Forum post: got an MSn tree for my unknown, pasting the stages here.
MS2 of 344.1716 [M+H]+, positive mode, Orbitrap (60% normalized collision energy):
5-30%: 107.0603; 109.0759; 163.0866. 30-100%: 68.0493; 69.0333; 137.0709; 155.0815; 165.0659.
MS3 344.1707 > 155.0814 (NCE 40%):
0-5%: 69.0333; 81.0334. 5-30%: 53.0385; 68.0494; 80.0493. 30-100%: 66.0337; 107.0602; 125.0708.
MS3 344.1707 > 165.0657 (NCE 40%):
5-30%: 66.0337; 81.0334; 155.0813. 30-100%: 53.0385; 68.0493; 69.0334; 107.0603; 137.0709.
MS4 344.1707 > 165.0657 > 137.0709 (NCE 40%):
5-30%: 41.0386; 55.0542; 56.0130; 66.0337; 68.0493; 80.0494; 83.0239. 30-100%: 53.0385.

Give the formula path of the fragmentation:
C17H22N5O3+ -(C9H13N3O)-> C8H9N2O2+ -(CO)-> C7H9N2O+
1. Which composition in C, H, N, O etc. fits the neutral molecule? C17H21N5O3
2. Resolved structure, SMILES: Cc1ncn(CC(=O)NCCn2nc(C3CC3)ccc2=O)c(=O)c1C
